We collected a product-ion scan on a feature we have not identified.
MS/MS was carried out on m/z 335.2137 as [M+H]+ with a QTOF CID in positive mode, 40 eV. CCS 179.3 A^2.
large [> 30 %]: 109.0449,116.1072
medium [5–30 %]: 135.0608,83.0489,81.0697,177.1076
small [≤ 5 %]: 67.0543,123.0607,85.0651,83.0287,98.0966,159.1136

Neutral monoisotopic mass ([M+H]+): 335.2137 - 1.0073 = 334.2064 Da
22 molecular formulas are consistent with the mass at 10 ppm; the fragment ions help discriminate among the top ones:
C19H27FN2O2 +2.3 ppm, 99%
C12H24F2N8O +6.9 ppm, 89%
C24H27F -9.7 ppm, 62%
Unlike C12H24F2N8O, C19H27FN2O2 can explain m/z 159.1136, namely as C7H15N2O2+.
Result: C19H27FN2O2 explains the most MS/MS signal at +2.3 ppm, RDBE 7.
Diagnostic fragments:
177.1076 C12H14F+, loss of C7H14N2O2
135.0608 C9H8F+, loss of C10H20N2O2
116.1072 C6H14NO+, loss of C13H14FNO
109.0449 C7H6F+, loss of C12H22N2O2; fluorobenzyl
83.0489 C5H7O+, loss of C14H21FN2O
81.0697 C6H9+, loss of C13H19FN2O2
67.0543 C5H7+, loss of C14H21FN2O2
Structural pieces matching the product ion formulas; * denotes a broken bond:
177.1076 *C(c1ccccc1F)C1CCCC1
116.1072 *N(C)CC1CCOC1
109.0449 *C(*)c1ccccc1F
83.0489 *CC1CCOC1
Spectrum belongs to 1-[cyclopentyl(2-fluorophenyl)methyl]-3-methyl-3-[(oxolan-3-yl)methyl]urea (C19H27FN2O2); structure given as CN(CC1CCOC1)C(=O)NC(c1ccccc1F)C1CCCC1.
